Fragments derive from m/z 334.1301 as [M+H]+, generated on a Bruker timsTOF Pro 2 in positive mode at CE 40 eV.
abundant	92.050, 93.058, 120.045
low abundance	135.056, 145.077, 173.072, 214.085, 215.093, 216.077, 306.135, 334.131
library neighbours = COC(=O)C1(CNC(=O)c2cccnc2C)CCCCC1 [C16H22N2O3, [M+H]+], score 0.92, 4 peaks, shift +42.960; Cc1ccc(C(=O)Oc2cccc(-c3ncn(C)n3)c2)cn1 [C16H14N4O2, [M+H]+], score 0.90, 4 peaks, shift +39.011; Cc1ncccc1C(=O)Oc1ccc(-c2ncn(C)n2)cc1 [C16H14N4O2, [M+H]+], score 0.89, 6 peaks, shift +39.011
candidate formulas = C18H15N5O2 (+0.7 ppm), C15H19ClF3N3 (+2.6 ppm), C11H20N5O5P (+7.9 ppm), C10H16FN7O5 (+9.4 ppm); 55 CHNOPSFCl formulas within 10 ppm
formula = C18H15N5O2
smiles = c1cncc(C)c1-c1nc(-c2cccc(-n3c(C)c[nH]c3=O)c2)no1
